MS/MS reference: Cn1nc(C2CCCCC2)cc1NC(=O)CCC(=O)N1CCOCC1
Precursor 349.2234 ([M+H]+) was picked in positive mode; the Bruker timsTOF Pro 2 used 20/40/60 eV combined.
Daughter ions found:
 ProductMz         RA Annotation
   70.0297      0.033    C3H4NO+
   88.0765      0.039   C4H10NO+
   98.0715      0.102    C4H8N3+
  110.0720      0.024    C5H8N3+
  114.0555      0.122   C5H8NO2+
  124.0511      0.060   C5H6N3O+
  142.0867      0.236  C7H12NO2+
  170.0817      0.791  C8H12NO3+
  180.0772      0.372 C8H10N3O2+
  180.1501      0.242  C10H18N3+
  262.1558      1.000 C14H20N3O2+
  349.2242      0.543 C18H29N4O3+
Collision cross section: 195.3
